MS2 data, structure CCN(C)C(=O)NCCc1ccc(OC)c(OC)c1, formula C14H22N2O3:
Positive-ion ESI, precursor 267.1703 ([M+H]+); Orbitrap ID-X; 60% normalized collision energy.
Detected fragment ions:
Product m/z: 165.0910,150.0675,135.0440,134.0725,121.0647,107.0490,105.0697,103.0541,86.0599,79.0540,60.0807,58.0286
Abundance: 2,7,4,4,2,2,4,3,12,4,8,100
ann: C10H13O2+,C9H10O2+,C8H7O2+,C9H10O+,C8H9O+,C7H7O+,C8H9+,C8H7+,C4H8NO+,C6H7+,C3H10N+,C2H4NO+
